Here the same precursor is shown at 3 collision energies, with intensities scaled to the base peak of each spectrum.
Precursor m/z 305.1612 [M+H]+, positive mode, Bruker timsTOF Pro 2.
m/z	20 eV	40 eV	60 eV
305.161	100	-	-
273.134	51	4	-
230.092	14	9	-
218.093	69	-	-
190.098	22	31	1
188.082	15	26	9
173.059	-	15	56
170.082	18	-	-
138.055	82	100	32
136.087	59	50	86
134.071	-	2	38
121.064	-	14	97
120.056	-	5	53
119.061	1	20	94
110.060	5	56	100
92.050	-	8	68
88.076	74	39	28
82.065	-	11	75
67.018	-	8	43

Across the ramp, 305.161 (C15H21N4O3+) is the base peak at the low end and 110.060 (C6H8NO+) at the high end.
fragments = 273.134 C14H17N4O2+, 230.092 C12H12N3O2+, 218.093 C11H12N3O2+, 190.098 C10H12N3O+, 188.082 C10H10N3O+, 170.082 C8H12NO3+, 138.055 C7H8NO2+, 136.087 C7H10N3+
formula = C15H20N4O3
smiles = C1C(C(=O)Nc2nccnc2C2CC2)CC(=O)N1CCOC
